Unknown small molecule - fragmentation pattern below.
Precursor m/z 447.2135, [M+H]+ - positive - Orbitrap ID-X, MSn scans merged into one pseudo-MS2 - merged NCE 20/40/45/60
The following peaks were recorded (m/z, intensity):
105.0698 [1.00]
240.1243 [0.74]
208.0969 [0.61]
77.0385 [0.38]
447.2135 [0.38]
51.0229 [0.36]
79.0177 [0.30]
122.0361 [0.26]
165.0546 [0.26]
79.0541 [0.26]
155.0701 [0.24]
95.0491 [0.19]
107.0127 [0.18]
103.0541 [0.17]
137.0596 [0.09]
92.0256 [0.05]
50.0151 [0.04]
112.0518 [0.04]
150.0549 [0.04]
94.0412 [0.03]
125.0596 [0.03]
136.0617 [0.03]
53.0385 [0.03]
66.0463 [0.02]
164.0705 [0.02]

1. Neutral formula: C24H26N6O3
2. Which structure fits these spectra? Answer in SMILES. COc1cc(OC)cc(C(=O)NCCn2ncc3c(NCCc4ccccc4)ncnc32)c1
